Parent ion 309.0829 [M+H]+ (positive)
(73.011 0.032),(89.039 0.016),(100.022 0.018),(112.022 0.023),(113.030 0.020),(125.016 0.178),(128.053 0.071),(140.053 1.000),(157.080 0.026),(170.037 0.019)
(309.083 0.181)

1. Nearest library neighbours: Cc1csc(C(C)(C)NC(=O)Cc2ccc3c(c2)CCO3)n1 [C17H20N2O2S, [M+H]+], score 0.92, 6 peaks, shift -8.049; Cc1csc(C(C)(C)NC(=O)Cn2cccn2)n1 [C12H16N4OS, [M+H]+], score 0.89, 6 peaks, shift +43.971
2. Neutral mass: 308.0750
3. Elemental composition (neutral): C15H17ClN2OS
4. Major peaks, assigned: 140.053 C7H10NS+; 128.053 C6H10NS+; 125.016 C7H6Cl+
5. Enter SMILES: Cc1csc(C(C)CNC(=O)Cc2ccccc2Cl)n1
6. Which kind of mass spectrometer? Bruker timsTOF Pro 2
7. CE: 20/40/60 eV combined
8. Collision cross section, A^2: 166.5
